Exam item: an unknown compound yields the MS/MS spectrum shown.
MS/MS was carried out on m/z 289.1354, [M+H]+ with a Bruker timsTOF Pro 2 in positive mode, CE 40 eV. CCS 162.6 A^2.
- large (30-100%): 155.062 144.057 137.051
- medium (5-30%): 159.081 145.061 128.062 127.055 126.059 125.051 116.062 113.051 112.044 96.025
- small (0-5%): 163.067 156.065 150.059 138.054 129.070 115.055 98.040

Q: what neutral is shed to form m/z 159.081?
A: C5H7FN2O
Q: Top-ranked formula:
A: C16H17FN2O2
Q: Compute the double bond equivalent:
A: 9
Q: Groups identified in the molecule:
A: alcohol, methoxy, benzene ring, pyridine, pyrrolidine, aryl fluoride
Q: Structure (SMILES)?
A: c1ccnc(N2CC(O)CC2c2cccc(OC)c2)c1F
